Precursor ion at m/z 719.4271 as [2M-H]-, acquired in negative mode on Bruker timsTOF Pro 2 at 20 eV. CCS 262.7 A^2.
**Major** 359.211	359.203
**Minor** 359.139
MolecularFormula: C19H28N4O3. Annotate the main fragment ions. 359.211 C19H27N4O3-.
